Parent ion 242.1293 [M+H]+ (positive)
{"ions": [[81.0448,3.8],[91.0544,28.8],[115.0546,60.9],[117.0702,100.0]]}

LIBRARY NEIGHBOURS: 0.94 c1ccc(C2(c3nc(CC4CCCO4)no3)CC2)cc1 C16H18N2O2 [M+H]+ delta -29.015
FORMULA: C14H15N3O
RDBE: 9
SMILES: O=C(NCc1cc[nH]n1)C1(c2ccccc2)CC1
INSTRUMENT: Bruker timsTOF Pro 2
COLLISION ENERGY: 40 eV
CCS: 156.4
